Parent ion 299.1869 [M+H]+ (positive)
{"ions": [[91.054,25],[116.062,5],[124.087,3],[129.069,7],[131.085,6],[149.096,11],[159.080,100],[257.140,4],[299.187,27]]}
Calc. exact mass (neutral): 298.1794. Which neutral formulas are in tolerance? C17H22N4O (+0.9 ppm), C17H30S2 (+2.5 ppm), C14H23FN4O2 (-3.0 ppm), C9H26N6O3S (+3.1 ppm), C15H27N2O2P (-4.7 ppm); 7 CHNOPSFCl formulas within 5 ppm. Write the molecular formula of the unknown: C17H22N4O. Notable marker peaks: 91.054 = benzyl/tropylium. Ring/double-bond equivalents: 9. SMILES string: CC(C)n1cnnc1CNC(=O)c1ccc2c(c1)CCCC2. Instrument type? Orbitrap ID-X. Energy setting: NCE 20/30/60 merged.
